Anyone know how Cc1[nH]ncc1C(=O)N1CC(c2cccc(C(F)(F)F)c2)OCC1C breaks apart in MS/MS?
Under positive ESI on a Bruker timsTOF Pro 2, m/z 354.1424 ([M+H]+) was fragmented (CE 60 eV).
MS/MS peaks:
W, up to 5%: 148.0558,151.0360,188.0687 [C9H9F3N+],196.0377 [C10H5F3N+]. M, 5 to 30%: 82.0295,141.0515 [C8H7F2+],168.0625. S, over 30%: 109.0402.
Ion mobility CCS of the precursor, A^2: 174.7
